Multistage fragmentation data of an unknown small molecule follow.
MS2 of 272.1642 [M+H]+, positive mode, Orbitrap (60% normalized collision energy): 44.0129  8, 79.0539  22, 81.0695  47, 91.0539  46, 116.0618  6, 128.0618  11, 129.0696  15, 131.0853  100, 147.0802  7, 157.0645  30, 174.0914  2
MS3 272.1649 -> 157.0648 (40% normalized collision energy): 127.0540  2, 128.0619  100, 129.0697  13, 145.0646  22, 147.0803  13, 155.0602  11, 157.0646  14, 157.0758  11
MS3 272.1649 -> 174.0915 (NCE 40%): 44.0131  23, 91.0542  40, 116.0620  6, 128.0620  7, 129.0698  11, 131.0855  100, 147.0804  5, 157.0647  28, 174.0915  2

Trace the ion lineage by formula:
C17H22NO2+ -(C6H13NO)-> C11H9O+
C17H22NO2+ -(C6H10O)-> C11H12NO+
{"formula": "C17H21NO2", "smiles": "O=C(NC1CCC(O)CC1)c1ccc2c(c1)CCC=C2"}
